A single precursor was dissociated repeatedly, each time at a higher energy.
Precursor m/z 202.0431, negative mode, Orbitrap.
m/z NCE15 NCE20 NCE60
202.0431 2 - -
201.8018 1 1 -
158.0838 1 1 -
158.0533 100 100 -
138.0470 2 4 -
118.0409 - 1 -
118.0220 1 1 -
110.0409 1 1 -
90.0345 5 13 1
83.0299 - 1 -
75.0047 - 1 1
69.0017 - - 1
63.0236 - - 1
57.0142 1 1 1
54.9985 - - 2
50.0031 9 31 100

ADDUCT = [M-H]-
FRAGMENTS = 158.0533 C6H6F2N3-
FORMULA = C7H7F2N3O2
SMILES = O=C(O)c1nnn(C2CC2)c1C(F)F
